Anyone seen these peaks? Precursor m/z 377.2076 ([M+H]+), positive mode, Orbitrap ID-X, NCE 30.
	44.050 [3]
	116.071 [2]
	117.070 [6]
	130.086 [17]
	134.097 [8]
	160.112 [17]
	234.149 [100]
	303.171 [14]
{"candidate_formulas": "C16H24F4N6 (+1.2 ppm), C20H28N2O5 (+1.3 ppm), C18H30F2N2O2S (+1.9 ppm), C18H33FN2OS2 (-4.0 ppm); 32 CHNOPSFCl formulas within 5 ppm", "formula": "C20H28N2O5", "class": "Organic acids and derivatives > Carboxylic acids and derivatives > Amino acids, peptides, and analogues", "smiles": "O=C(C(C)NC(CCc1ccccc1)C(=O)OCC)N1CCCC1C(=O)O", "name": "enalapril"}
